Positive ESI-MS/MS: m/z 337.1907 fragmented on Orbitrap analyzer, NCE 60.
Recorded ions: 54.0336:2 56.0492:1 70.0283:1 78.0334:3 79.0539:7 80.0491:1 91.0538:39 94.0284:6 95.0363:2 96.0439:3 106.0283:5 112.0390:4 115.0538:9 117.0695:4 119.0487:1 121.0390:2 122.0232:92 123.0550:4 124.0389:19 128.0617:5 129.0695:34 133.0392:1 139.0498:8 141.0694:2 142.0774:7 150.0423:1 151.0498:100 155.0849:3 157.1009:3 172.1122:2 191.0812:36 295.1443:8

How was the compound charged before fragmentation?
[M+H]+
Composition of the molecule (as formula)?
C21H24N2O2
Characteristic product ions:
91.0538 = benzyl/tropylium
Molecular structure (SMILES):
CC(C)Oc1ccc(C(=O)N2CC3(CC(c4ccccc4)C3)C2)cn1
